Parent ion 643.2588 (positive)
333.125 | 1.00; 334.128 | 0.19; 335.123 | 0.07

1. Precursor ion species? [2M+Na]+
2. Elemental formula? C15H22N2O3S
3. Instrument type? Bruker timsTOF Pro 2
4. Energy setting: 20 eV
5. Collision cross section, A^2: 252.0
